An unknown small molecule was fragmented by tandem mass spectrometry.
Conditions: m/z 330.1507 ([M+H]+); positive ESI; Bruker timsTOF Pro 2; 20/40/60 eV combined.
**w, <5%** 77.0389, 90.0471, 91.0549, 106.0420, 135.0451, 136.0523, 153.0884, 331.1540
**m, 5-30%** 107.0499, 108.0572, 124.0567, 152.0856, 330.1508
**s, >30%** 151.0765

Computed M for [M+H]+: 330.1507 - 1.0073 = 329.1434
Accurate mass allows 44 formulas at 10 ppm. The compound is C19H20FNO3 (+2.1 ppm, 10 rings plus double bonds).
Assign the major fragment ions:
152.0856 C9H11FN+, loss of C10H10O3
124.0567 C7H7FN+, loss of C12H14O3
108.0572 C7H8O+, loss of C12H13FNO2
Hence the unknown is COc1ccc(CC(=O)N2CCCc3ccc(F)cc32)cc1OC, corresponding to C19H20FNO3.
